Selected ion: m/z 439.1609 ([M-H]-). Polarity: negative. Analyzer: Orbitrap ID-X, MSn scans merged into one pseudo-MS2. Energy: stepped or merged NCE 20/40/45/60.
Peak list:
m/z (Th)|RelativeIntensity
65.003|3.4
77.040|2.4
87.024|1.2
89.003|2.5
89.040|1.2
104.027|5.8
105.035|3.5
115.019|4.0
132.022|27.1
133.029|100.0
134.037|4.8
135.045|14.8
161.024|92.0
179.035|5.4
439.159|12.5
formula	C21H28O10
name	Grandidentoside
smiles	O=C(C=Cc1ccc(O)c(O)c1)OC1C(OC2CCCCC2O)OC(CO)C(O)C1O
